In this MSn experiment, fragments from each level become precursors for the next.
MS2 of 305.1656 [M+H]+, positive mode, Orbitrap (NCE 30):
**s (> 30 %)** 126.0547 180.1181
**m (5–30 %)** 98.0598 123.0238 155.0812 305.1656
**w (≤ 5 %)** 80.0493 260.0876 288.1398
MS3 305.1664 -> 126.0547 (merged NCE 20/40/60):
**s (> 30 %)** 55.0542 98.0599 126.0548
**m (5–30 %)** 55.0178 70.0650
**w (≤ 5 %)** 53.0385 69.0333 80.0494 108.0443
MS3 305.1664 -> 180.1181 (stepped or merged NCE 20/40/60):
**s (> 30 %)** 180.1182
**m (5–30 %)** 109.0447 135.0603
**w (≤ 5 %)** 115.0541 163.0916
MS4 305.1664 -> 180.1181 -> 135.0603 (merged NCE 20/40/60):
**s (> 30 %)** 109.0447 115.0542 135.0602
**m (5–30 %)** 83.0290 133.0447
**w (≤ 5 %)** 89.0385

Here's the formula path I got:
C17H22FN2O2+ -(C11H14FN)-> C6H8NO2+
C17H22FN2O2+ -(C6H7NO2)-> C11H15FN+ -(C2H7N)-> C9H8F+
Determine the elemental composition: C17H21FN2O2. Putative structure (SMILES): O=C1CC(C(=O)N2CCC(Cc3ccc(F)cc3)C2)CCN1.
